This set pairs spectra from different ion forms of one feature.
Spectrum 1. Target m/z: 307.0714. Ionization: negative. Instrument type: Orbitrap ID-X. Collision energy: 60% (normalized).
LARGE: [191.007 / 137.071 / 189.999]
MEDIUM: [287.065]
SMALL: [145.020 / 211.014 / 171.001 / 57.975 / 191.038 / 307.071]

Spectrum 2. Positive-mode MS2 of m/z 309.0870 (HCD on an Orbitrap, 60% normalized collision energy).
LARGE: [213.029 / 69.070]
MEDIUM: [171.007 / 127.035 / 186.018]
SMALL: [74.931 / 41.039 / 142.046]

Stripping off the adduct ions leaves 308.0787 from 307.0714 as [M-H]-, 308.0797 from 309.0870 as [M+H]+.
{"formula": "C15H14F2N2OS", "fragments": "from the [M-H]- precursor, 287.065 C15H12FN2OS-; 211.014 C9H5F2N2S-; 189.999 C9H3FN2S-; 171.001 C9H3N2S-", "smiles": "O=C(Nc1nc(-c2ccc(F)cc2F)cs1)C1CCCC1"}
